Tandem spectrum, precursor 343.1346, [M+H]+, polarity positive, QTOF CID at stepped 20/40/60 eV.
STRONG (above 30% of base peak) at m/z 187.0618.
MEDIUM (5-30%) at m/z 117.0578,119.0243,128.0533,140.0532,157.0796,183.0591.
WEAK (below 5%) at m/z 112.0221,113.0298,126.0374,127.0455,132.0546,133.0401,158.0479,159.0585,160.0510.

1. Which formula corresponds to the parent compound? C16H18N6OS
2. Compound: 3-[2-(4-methyl-1,3-thiazol-2-yl)propyl]-1-[6-(1H-pyrazol-1-yl)pyridin-3-yl]urea
3. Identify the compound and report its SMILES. Cc1csc(C(C)CNC(=O)Nc2ccc(-n3cccn3)nc2)n1
